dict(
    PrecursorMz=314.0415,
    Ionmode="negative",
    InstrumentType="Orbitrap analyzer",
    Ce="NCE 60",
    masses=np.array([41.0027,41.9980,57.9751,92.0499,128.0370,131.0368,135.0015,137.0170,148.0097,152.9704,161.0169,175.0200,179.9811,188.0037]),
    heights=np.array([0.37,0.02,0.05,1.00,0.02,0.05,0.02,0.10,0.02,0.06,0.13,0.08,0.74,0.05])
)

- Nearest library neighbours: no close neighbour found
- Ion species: [M-H]-
- Candidate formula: C15H13N3OS2
- Give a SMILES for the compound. O=C(CSCc1ccc2nsnc2c1)Nc1ccccc1
